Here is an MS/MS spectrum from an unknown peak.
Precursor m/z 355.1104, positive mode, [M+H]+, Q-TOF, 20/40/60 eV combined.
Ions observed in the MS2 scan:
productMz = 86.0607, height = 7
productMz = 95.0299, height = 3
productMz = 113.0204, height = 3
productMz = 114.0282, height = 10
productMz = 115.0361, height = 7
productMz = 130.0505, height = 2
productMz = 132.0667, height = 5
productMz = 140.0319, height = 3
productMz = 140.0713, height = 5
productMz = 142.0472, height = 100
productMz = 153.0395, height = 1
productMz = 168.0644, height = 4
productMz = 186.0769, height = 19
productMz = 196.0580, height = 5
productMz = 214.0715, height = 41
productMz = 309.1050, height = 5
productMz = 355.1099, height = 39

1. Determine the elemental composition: C16H16F2N2O5
2. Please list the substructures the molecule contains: carboxylic acid, amide, lactam, benzene ring, morpholine, aryl fluoride
3. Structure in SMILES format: O=C(O)C1CN(C(=O)C2CC(=O)N(c3cc(F)cc(F)c3)C2)CCO1
